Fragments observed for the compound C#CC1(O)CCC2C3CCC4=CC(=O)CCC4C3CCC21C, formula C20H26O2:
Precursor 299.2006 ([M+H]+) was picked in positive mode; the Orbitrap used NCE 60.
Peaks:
212.1183|100 = C15H16O+
109.0644|42 = C7H9O+
91.0538|39 = C7H7+
83.0487|30 = C5H7O+
79.0538|29 = C6H7+
81.0694|22 = C6H9+
105.0695|20 = C8H9+
135.0438|17
95.0487|15 = C6H7O+
